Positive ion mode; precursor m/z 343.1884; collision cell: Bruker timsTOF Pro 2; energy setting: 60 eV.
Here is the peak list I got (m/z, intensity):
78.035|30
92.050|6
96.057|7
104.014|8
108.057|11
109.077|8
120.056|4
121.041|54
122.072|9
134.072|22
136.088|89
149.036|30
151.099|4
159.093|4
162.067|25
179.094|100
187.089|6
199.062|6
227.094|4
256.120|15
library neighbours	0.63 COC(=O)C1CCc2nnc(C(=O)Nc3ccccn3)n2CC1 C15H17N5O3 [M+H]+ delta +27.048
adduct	[M+H]+
formula	C17H22N6O2
fragments	179.094 C8H11N4O+; 136.088 C7H10N3+; 121.041 C6H5N2O+
groups	amide, pyridine, piperidine
smiles	CC(C)n1cnnc1C1CCCN(C(=O)c2ccc(C(N)=O)nc2)C1
